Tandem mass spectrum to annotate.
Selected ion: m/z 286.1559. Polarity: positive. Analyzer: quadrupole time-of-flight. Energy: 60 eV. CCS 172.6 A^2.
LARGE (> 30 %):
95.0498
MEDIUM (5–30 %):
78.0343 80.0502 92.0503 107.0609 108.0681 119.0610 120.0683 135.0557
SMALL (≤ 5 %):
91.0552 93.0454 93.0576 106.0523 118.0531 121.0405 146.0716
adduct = [M+H]+
formula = C16H19N3O2
smiles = C1CC1NC(=O)c1ccc(N(C)Cc2ccoc2C)nc1
